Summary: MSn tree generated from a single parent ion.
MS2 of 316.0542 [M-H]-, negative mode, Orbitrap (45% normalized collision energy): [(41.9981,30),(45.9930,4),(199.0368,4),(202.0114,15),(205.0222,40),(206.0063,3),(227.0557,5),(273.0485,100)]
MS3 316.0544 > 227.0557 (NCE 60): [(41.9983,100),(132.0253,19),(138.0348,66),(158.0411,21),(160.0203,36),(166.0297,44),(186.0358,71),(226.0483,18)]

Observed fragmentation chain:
C12H9F3N3O4- -(CHN2O3)-> C11H8F3NO-
Q: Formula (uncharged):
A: C12H10F3N3O4
Q: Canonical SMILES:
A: CC1(C)NC(=O)N(c2ccc([N+](=O)[O-])c(C(F)(F)F)c2)C1=O
Q: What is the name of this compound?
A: nilutamide
